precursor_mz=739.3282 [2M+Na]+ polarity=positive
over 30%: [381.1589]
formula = C20H23FN2O3
fragments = 381.1589 C20H23FN2NaO3+
instrument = Bruker timsTOF Pro 2
collision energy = 20 eV
ccs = 291.3
